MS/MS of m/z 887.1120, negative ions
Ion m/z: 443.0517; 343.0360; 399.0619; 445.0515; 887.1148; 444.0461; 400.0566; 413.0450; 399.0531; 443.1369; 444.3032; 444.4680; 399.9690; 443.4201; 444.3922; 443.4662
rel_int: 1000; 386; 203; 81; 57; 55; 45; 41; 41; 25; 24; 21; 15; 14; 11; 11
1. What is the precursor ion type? [2M-H]-
2. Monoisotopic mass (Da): 444.0603
3. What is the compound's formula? C18H15F3N2O6S
4. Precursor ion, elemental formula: C36H29F6N4O12S2-
5. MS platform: Bruker timsTOF Pro 2
6. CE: 20/40/60 eV combined
7. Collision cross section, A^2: 209.2
